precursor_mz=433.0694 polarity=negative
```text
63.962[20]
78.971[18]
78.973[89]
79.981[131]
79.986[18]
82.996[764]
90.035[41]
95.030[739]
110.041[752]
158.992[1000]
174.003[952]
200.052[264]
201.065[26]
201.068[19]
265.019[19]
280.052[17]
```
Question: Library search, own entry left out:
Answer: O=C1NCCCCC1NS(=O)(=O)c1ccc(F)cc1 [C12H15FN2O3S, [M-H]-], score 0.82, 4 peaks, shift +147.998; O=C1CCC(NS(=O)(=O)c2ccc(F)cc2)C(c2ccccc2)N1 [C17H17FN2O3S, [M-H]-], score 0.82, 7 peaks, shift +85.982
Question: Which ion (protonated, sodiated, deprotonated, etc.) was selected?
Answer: [M-H]-
Question: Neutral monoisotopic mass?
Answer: 434.0770
Question: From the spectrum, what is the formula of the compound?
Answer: C20H19FN2O4S2
Question: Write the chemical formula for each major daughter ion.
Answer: 174.003 C6H5FNO2S-, 158.992 C6H4FO2S-, 82.996 C4H3S-
Question: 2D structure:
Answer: c1(CNC(=O)CN(c2ccccc2OC)S(=O)(=O)c2ccc(F)cc2)cccs1
Question: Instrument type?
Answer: Bruker timsTOF Pro 2
Question: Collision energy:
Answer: 60 eV
Question: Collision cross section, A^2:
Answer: 195.1
